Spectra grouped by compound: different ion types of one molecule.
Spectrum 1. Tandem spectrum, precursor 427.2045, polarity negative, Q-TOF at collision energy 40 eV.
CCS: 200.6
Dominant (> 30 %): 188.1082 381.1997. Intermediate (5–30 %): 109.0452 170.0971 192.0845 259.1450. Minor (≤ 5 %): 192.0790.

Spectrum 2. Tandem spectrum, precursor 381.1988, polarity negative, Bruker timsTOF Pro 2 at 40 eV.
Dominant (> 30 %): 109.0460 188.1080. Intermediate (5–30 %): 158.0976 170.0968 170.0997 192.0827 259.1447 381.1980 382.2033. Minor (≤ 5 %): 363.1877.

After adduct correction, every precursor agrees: 382.2063 from 427.2045 as [M+HCOO]-; 382.2061 from 381.1988 as [M-H]-.
Formula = C23H27FN2O2
Fragments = from the [M-H]- precursor, 192.0827 C11H11FNO-, 188.1080 C12H14NO-, 170.0968 C12H12N-, 158.0976 C11H12N-, 109.0460 C7H6F-
Smiles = CC(C(=O)NCCc1ccc(F)cc1)N1CC2(CCOCC2)c2ccccc21
